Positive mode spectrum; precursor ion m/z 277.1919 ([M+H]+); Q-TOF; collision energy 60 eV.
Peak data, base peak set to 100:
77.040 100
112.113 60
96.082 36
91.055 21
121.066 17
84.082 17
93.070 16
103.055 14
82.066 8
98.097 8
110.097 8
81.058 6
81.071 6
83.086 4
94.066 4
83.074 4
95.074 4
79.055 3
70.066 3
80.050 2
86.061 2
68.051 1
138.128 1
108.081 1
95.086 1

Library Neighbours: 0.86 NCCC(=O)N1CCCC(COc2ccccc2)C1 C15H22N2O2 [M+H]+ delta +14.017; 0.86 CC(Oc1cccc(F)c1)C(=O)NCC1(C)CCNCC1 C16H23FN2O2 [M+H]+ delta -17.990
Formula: C16H24N2O2
Smiles: CC(Oc1ccccc1)C(=O)NCC1(C)CCNCC1
